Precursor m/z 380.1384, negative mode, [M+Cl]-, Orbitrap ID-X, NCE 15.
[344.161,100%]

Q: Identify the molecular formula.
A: C18H23N3O4
Q: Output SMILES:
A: C(CC)(CC)n1nccc1C(=O)NC(C(=O)OC)c1cccc(O)c1
